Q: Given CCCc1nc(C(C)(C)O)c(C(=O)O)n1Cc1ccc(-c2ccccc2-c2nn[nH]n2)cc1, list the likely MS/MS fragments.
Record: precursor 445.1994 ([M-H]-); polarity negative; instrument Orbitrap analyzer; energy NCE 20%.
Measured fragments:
149.108 ; intensité 9 | 167.119 ; intensité 71 | 315.160 ; intensité 2 | 343.167 ; intensité 10 | 373.202 ; intensité 19 | 383.198 ; intensité 11 | 401.208 ; intensité 100 | 445.198 ; intensité 32
